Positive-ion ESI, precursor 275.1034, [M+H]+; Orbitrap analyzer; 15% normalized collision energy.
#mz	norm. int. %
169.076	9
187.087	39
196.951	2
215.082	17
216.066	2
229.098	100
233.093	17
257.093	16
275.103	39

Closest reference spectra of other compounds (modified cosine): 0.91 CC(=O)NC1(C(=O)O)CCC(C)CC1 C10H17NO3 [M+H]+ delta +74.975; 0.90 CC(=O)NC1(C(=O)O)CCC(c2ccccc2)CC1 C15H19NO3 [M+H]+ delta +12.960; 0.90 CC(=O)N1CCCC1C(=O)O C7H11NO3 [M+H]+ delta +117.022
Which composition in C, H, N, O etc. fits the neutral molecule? C14H14N2O4
Fragment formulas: 257.093 C14H13N2O3+; 233.093 C12H13N2O3+; 229.098 C13H13N2O2+; 215.082 C12H11N2O2+; 187.087 C11H11N2O+
Class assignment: Carboxylic acids and derivatives / Amino acids, peptides, and analogues
What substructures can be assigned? carboxylic acid, amide
SMILES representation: CC(=O)NC(Cc1c[nH]c2ccccc(=O)c12)C(=O)O
